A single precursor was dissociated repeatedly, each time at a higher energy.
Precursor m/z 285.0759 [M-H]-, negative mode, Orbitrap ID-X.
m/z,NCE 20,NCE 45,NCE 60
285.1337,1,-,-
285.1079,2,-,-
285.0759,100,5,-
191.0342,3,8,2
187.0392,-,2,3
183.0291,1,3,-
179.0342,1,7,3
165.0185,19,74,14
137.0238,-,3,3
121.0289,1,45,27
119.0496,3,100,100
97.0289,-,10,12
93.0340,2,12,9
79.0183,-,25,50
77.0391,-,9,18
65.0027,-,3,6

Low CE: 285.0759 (C16H13O5-) most intense. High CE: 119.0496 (C8H7O-) most intense.
Suggest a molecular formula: C16H14O5. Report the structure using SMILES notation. Cc1c(O)cc2c(c1O)C(=O)CC(c1ccc(O)cc1)O2. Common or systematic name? Poriol. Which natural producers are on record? Pinus morrisonicola.
